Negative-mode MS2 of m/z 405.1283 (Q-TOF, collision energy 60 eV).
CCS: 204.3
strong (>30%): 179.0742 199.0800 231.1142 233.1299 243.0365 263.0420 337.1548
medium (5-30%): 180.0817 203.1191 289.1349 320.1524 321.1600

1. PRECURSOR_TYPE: [M-H]-
2. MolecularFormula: C20H23FN2O4S
3. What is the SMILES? Cc1ccc(S(=O)(=O)Nc2ccc(C(=O)N3CCC(CO)CC3)cc2)c(F)c1
4. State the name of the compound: 2-fluoro-N-{4-[4-(hydroxymethyl)piperidine-1-carbonyl]phenyl}-4-methylbenzene-1-sulfonamide
